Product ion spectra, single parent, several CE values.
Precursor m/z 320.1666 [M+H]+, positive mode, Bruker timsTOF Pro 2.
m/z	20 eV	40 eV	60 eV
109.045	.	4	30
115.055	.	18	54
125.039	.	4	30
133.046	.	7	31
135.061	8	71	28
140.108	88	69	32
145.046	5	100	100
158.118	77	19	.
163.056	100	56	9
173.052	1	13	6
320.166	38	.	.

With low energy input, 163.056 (C10H8FO+) is the prominent product ion; with high energy input, 145.046 (C10H6F+) is.
Formula: C18H22FNO3
Name: 3-{1-[2-(4-fluorophenyl)cyclopropanecarbonyl]piperidin-2-yl}propanoic acid
Smiles: O=C(O)CCC1CCCCN1C(=O)C1CC1c1ccc(F)cc1
